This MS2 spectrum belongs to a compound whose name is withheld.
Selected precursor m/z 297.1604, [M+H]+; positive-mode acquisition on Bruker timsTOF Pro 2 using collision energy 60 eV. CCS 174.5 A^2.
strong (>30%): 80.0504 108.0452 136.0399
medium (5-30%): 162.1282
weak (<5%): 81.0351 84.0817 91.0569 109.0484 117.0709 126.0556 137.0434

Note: [M+H]+ assumed; M = 297.1604 - 1.0073 = 296.1531 Da.
23 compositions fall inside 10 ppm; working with C18H20N2O2 (+2.2 ppm; RDBE 10).
Main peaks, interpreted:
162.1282 C11H16N+, loss of C7H5NO2
136.0399 C7H6NO2+, loss of C11H15N
108.0452 C6H6NO+, loss of C12H15NO
80.0504 C5H6N+, loss of C13H15NO2
Structural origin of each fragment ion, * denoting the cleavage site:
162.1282 *N1CCC(c2ccccc2)CC1
136.0399 *C(=O)c1ccc(C)[nH]c1=O
108.0452 *c1ccc(C)[nH]c1=O
80.0504 *C1CCN(*)CC1
Solution: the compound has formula C18H20N2O2 and SMILES Cc1ccc(C(=O)N2CCC(c3ccccc3)CC2)c(=O)[nH]1.
